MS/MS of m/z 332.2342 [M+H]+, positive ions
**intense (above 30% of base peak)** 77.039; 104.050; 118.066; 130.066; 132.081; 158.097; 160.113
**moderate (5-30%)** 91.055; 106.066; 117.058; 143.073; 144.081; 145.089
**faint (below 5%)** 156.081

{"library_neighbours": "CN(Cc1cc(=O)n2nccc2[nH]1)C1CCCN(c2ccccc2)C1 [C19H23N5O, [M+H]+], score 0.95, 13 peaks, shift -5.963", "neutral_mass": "331.2260", "candidate_formulas": "C12H29N9S (+0.8 ppm), C17H34NO3P (-2.1 ppm), C19H29N3O2 (+2.9 ppm), C16H30F5N (-8.8 ppm), C24H29N (-9.3 ppm); 13 CHNOPSFCl formulas within 10 ppm", "formula": "C19H29N3O2", "fragments": "160.113 C11H14N+, 158.097 C11H12N+, 132.081 C9H10N+, 104.050 C7H6N+, 77.039 C6H5+", "smiles": "CN(CC(O)CN1CCCC1=O)C1CCCN(c2ccccc2)C1", "instrument": "Bruker timsTOF Pro 2", "collision_energy": "60 eV", "ccs": "178.2"}
